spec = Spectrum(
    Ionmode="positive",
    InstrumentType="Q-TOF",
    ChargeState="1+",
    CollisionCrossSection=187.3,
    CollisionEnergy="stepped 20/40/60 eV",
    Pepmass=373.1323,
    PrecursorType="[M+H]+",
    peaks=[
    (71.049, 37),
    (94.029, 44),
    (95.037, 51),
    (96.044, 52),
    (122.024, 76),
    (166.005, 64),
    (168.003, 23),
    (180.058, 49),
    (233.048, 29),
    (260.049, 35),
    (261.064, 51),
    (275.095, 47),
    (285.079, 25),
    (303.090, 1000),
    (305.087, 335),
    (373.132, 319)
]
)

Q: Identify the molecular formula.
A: C20H21ClN2O3
Q: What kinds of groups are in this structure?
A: amide, benzene ring, pyridine, aryl chloride
Q: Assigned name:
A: 6-chloro-1-[2-(oxolan-3-yloxy)pyridine-4-carbonyl]-2,3,4,5-tetrahydro-1H-1-benzazepine
Q: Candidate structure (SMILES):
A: O=C(c1ccnc(OC2CCOC2)c1)N1CCCCc2c(Cl)cccc21
